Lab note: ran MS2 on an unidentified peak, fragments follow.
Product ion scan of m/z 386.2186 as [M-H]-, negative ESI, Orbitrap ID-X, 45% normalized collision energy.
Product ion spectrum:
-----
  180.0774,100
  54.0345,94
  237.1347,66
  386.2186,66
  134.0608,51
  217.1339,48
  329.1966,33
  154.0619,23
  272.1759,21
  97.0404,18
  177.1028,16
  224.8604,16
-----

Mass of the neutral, [M-H]- basis: 386.2186 + 1.0073 = 387.2259 Da
Candidates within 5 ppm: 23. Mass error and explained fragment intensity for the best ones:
C14H30N9O2P -0.3 ppm, 97%
C15H30ClN9O -0.8 ppm, 97%
C20H29N5O3 -3.0 ppm, 97%
Result: C20H29N5O3 (-3.0 ppm, RDBE 9). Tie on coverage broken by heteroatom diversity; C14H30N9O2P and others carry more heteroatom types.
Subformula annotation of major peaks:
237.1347 C11H17N4O2-, loss of C9H11NO
217.1339 C13H17N2O-, loss of C7H11N3O2
180.0774 C8H10N3O2-, loss of C12H18N2O
154.0619 C6H8N3O2-, loss of C14H20N2O
134.0608 C8H8NO-, loss of C12H20N4O2
97.0404 C4H5N2O-, loss of C16H23N3O2
54.0345 C3H4N-, loss of C17H24N4O3
Product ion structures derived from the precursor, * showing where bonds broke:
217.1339 *CCN1CCN(c2ccccc2OC)CC1
180.0774 *CCNc1cc(=O)n(C)c(=O)n1C
154.0619 *Nc1cc(=O)n(C)c(=O)n1C
54.0345 *CCCN*
Identified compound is urapidil; C20H29N5O3; COc1ccccc1N1CCN(CCCNc2cc(=O)n(C)c(=O)n2C)CC1
